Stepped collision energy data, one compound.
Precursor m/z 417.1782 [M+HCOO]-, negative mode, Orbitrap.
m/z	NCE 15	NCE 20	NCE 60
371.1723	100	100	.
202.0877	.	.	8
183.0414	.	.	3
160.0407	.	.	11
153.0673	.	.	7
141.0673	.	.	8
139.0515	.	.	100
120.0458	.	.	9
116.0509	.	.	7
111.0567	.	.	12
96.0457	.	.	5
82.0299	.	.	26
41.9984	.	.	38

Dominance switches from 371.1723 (C19H23N4O4-) to 139.0515 (C6H7N2O2-) across the collision energy range.
1. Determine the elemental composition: C19H24N4O4
2. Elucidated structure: c1ccc(C(=O)NC(C(=O)NCc2cc(=O)n(C)c(=O)n2C)C(C)C)cc1
